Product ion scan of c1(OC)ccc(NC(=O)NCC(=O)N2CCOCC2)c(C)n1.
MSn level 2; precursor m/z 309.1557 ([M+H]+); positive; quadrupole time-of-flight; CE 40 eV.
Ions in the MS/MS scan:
88.0770 3 (C4H10NO+)
105.0459 3 (C6H5N2+)
122.0482 4 (C6H6N2O+)
133.0406 9 (C7H5N2O+)
150.0430 30 (C7H6N2O2+)
165.0666 100 (C8H9N2O2+)
